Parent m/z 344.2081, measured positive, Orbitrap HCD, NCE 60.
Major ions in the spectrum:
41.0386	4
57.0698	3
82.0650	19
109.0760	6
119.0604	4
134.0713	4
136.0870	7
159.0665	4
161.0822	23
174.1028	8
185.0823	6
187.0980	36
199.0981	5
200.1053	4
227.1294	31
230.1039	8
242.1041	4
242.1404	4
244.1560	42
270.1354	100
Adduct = [M+H]+
Neutral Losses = C5H8O2 (C5H8O2 (Boc group as isobutene + CO2)) to 244.1560
Formula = C18H25N5O2
Groups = carbamate, piperidine
Smiles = CC(C)(C)OC(=O)N1CCC(c2nnc3ccc(C4CC4)nn23)CC1
